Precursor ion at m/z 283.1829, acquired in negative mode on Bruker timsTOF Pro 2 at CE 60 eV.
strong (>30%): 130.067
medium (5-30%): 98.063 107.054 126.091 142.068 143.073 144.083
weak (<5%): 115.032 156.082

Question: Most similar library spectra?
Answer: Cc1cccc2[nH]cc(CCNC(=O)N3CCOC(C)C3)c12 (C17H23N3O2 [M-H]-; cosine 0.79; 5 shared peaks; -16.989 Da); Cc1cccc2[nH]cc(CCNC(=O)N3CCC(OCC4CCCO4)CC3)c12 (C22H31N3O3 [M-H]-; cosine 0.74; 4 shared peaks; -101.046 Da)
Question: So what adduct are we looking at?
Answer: [M-H]-
Question: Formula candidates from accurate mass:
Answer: C17H29ClO (-1.8 ppm), C12H26F2N2O3 (-3.4 ppm), C18H24N2O (+4.6 ppm), C15H28N2OS (-7.2 ppm); 10 CHNOPSFCl formulas within 10 ppm
Question: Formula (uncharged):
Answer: C18H24N2O
Question: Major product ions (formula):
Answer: 156.082 C11H10N-; 144.083 C10H10N-; 143.073 C10H9N-; 142.068 C10H8N-; 130.067 C9H8N-; 126.091 C7H12NO-; 98.063 C5H8NO-
Question: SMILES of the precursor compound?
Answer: C1CCC1(CC)C(=O)NCCc1c[nH]c2cccc(C)c12
